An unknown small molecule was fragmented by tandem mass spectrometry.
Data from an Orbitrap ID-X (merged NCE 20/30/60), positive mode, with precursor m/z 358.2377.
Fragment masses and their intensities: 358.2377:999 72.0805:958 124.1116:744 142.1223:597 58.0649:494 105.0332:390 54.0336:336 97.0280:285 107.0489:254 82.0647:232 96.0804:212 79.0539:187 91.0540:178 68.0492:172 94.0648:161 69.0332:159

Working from [M+H]+: M = 358.2377 - 1.0073 = 357.2304 Da.
Against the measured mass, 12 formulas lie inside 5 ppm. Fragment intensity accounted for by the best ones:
C22H31NO3 +0.1 ppm, 100%
C15H31N7OS -1.8 ppm, 95%
C16H32N5O2P +3.0 ppm, 100%
C15H28FN7O2 +4.4 ppm, 100%
Parsimony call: C22H31NO3 (+0.1 ppm, RDBE 8) beats C16H32N5O2P, which covers the fragments equally but needs more heteroatom kinds.
Interpreting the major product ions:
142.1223 C8H16NO+, loss of C14H16O2
124.1116 C8H14N+, loss of C14H18O3
107.0489 C7H7O+, loss of C15H25NO2
105.0332 C7H5O+, loss of C15H27NO2
97.0280 C5H5O2+, loss of C17H27NO
82.0647 C5H8N+, loss of C17H24O3
72.0805 C4H10N+, loss of C18H22O3
58.0649 C3H8N+, loss of C19H24O3
54.0336 C3H4N+, loss of C19H28O3
Fragment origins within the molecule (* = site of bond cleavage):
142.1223 *OCC#CCN(CC)CC
124.1116 *CC#CCN(CC)CC
107.0489 *C(*)(O)c1ccccc1
105.0332 *C(*)(O)c1ccccc1
Assigned: oxybutynin / C22H31NO3 / C1CCC(C(O)(C(=O)OCC#CCN(CC)CC)c2ccccc2)CC1
Which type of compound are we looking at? Benzene and substituted derivatives
